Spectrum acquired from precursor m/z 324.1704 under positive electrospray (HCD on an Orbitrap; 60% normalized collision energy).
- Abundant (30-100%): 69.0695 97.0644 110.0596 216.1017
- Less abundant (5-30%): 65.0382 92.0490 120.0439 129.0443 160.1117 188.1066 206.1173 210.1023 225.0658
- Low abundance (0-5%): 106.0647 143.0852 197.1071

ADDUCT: [M+H]+
CANDIDATE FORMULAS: C11H22F5N3O2 (-0.3 ppm), C19H21N3O2 (-0.8 ppm), C11H23ClFN7O (-1.7 ppm), C14H22ClN7 (+1.9 ppm), C14H21F4N3O (+3.2 ppm); 14 CHNOPSFCl formulas within 5 ppm
FORMULA: C19H21N3O2
SMILES: O=C(Nc1cc(C)ccn1)c1cccc(NC(=O)C2CCCC2)c1
